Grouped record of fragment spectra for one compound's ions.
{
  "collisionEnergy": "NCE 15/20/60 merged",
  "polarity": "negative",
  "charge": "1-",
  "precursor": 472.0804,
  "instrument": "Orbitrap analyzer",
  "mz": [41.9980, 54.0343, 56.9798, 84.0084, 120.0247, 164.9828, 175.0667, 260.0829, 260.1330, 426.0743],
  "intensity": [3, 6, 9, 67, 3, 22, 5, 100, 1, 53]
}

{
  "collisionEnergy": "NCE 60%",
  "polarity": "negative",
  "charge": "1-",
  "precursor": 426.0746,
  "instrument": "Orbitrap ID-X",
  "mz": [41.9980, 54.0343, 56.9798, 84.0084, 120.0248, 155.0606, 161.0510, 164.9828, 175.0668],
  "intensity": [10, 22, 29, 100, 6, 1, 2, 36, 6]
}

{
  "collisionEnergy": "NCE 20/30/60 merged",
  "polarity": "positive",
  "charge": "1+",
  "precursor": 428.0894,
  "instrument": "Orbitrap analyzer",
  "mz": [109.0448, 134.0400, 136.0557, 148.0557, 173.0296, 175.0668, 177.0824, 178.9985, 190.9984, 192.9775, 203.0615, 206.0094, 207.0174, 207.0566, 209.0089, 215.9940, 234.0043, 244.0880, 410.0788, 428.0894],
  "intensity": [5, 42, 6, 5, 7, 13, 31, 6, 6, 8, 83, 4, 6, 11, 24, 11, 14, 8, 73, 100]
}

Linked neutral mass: 427.0822 from 472.0804 as [M+HCOO]-, 427.0819 from 426.0746 as [M-H]-, 427.0821 from 428.0894 as [M+H]+
What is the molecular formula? C21H18FN3O2S2
Which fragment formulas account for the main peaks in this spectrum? from the [M+H]+ precursor, 410.0788 C21H17FN3OS2+; 234.0043 C11H8NOS2+; 209.0089 C10H9OS2+; 203.0615 C11H8FN2O+; 177.0824 C10H10FN2+
In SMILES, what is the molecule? Cn1nc(-c2ccc(F)cc2)cc1C(=O)NCC(O)c1ccc(-c2cccs2)s1
